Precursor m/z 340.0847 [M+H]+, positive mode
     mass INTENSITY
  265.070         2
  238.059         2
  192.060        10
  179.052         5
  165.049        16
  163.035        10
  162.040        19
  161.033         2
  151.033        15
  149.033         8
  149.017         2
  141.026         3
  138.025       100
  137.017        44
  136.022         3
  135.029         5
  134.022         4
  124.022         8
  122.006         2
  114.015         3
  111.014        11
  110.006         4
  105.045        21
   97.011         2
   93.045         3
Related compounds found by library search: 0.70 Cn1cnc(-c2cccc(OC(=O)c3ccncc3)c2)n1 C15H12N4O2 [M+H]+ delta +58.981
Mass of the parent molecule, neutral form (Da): 339.0766
Possible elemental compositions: C16H10FN5O3 (+1.9 ppm), C14H12F3N5S (+2.6 ppm), C9H15FN5O6P (+8.9 ppm), C8H17ClF3N5O2S (+9.0 ppm), C8H17F3N3O6P (-9.7 ppm); 88 CHNOPSFCl formulas within 10 ppm
Neutral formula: C14H12F3N5S
Determine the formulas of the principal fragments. 192.060 C9H10N3S+; 165.049 C8H9N2S+; 162.040 C6H5F3N2+; 151.033 C7H7N2S+; 149.033 C5H4F3N2+
Identify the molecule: 2,5-dimethyl-N-{[5-(trifluoromethyl)pyrimidin-2-yl]methyl}thieno[2,3-d]pyrimidin-4-amine
Predicted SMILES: Cc1nc(NCc2ncc(C(F)(F)F)cn2)c2c(C)csc2n1
Instrument: Bruker timsTOF Pro 2
Collision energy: 60 eV
Collision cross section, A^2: 174.4
